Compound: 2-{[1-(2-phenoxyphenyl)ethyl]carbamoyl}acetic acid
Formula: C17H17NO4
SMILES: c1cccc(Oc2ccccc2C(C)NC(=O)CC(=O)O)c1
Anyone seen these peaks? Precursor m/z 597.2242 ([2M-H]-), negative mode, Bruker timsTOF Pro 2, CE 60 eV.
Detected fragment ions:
92.0506:11 93.0347:26[C6H5O-] 119.0501:3[C8H7O-] 134.0615:100[C8H8NO-] 169.0657:12[C12H9O-] 183.0820:4[C13H11O-] 195.0815:29[C14H11O-] 212.1088:5[C14H14NO-]
CCS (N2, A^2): 246.7
